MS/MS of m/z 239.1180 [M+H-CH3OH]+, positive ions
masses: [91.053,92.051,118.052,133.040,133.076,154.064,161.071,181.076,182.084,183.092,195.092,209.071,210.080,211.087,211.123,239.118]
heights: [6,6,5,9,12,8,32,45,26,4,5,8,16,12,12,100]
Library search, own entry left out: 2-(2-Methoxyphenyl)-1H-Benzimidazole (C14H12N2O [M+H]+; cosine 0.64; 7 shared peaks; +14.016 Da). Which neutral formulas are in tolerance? C16H18N2O2 (+0.4 ppm), C10H24Cl2N4 (-3.2 ppm), C14H23O3P (-5.7 ppm); 21 CHNOPSFCl formulas within 10 ppm. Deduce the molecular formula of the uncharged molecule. C16H18N2O2. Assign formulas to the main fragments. 182.084 C12H10N2+; 181.076 C12H9N2+; 161.071 C9H9N2O+. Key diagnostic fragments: 91.053 = benzyl/tropylium. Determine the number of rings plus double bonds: 9. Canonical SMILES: CCN(C(=O)C(OC)c1ccccc1)c1cccnc1. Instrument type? Bruker timsTOF Pro 2. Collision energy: 20/40/60 eV combined.
